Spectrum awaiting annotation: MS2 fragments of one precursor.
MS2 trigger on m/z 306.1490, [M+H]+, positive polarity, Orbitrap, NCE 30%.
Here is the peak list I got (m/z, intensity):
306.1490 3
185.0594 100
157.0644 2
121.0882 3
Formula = C20H19NO2
Smiles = COc1c(C(=O)Nc2ccc(C)cc2C)ccc2ccccc12
